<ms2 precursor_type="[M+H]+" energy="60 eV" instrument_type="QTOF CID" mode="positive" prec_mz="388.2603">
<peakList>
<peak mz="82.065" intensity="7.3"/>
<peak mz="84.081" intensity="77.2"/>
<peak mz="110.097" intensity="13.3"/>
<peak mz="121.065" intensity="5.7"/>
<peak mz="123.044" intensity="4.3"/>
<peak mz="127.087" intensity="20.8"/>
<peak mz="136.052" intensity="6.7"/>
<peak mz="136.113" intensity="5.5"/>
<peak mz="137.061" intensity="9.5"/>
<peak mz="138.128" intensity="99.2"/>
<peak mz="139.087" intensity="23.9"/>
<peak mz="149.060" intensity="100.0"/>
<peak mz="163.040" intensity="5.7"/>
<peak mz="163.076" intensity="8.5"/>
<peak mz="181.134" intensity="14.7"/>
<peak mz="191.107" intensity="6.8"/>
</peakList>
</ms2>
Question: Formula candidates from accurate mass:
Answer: C17H36F3N3OS (-0.2 ppm), C13H35FN7O3P (+1.9 ppm), C22H33N3O3 (+2.1 ppm), C18H37F3NO2P (+4.2 ppm); 30 CHNOPSFCl formulas within 10 ppm
Question: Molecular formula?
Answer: C22H33N3O3
Question: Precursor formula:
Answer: C22H34N3O3+
Question: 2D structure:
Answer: CC(C)(CNC(=O)NC1CCN(CC2CC2)CC1)c1ccc2c(c1)OCCO2
